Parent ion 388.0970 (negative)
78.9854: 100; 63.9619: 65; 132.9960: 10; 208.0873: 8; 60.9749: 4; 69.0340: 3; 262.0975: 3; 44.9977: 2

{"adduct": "[M+HCOO]-", "candidate_formulas": "C15H19F2N3S2 (-0.1 ppm), C17H17N3O3S (-0.8 ppm), C12H20F3N3OS2 (-3.5 ppm); 40 CHNOPSFCl formulas within 5 ppm", "formula": "C17H17N3O3S", "groups": "amide, sulfone, benzene ring, imidazole", "smiles": "CS(=O)(=O)CCC(=O)Nc1ccc(-n2cnc3ccccc32)cc1", "instrument": "Orbitrap ID-X", "collision_energy": "NCE 60%"}
